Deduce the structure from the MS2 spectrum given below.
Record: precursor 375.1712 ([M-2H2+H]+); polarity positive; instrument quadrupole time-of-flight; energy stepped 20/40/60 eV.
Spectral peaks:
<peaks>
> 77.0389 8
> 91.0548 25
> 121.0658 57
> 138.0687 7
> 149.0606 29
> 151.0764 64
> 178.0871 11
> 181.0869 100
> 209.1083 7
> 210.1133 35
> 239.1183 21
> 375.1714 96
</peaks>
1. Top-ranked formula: C23H26N2O3
2. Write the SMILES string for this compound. COCOc1ccc(OC)cc1CN1CC=C(c2c[nH]c3ccccc23)CC1
